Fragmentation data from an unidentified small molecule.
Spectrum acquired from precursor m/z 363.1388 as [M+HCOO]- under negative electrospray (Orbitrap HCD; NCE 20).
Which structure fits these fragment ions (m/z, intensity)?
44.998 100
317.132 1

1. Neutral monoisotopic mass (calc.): 318.1402
2. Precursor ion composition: C18H23N2O4S-
3. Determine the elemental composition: C17H22N2O2S
4. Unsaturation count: 8
5. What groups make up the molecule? alcohol; urea; benzene ring; thiophene
6. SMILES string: O=C(NCCC(CCO)c1cccs1)NCc1ccccc1
